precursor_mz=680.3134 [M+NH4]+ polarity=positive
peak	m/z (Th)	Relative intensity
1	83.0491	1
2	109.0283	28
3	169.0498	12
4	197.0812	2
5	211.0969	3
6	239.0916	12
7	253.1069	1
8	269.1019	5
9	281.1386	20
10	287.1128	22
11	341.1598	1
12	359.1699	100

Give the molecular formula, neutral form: C30H46O16. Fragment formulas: 359.1699 C17H27O8+; 287.1128 C13H19O7+; 281.1386 C15H21O5+; 269.1019 C13H17O6+; 239.0916 C12H15O5+; 169.0498 C8H9O4+; 109.0283 C6H5O2+. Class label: Saccharolipids. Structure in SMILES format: O(C1OC(COC(C)=O)C(O)C(O)C1OC(=O)C(C)=CC)C1(COC(=O)CC(C)C)OC(COC(=O)C(C)C)C(OC(C)=O)C1O. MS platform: Orbitrap ID-X. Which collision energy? NCE 15%.
